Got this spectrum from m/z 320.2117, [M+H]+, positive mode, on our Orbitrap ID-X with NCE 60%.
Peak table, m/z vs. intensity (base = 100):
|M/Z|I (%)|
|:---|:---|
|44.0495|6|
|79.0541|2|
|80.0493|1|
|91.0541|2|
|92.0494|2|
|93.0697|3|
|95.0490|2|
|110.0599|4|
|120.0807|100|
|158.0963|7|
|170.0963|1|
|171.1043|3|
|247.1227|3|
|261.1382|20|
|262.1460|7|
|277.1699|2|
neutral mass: 319.2048
precursor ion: C21H26N3+
fragments: 262.1460 C18H18N2+; 261.1382 C18H17N2+; 247.1227 C17H15N2+; 171.1043 C12H13N+; 158.0963 C11H12N+; 120.0807 C8H10N+; 44.0495 C2H6N+
formula: C21H25N3
rdbe: 11
class: Organoheterocyclic compounds > Indoles and derivatives > N-alkylindoles
groups: tertiary amine; benzene ring; pyridine; indole
smiles: Cc1ccc2c(c1)c1c(n2CCc2ccc(C)nc2)CCN(C)C1
name: Dimebolin
